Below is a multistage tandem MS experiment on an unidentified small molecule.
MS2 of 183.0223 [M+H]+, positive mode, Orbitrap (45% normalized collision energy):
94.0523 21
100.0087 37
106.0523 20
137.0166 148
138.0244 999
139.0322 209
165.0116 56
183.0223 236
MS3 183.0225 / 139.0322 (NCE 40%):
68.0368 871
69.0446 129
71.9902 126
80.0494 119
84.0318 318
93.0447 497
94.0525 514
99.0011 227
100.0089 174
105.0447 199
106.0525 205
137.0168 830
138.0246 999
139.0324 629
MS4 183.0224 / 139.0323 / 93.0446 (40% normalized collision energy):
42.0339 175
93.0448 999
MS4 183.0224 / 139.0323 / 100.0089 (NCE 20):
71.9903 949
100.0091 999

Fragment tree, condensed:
C7H7N2O2S+, minus CO2 gives C6H7N2S+, minus CH2S gives C5H5N2+
C7H7N2O2S+, minus CO2 gives C6H7N2S+, minus C3H3 gives C3H4N2S+
1. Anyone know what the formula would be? C7H6N2O2S
2. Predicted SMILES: O=C(O)Cc1csc2nccn12
3. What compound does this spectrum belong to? 2-{imidazo[2,1-b][1,3]thiazol-3-yl}acetic acid
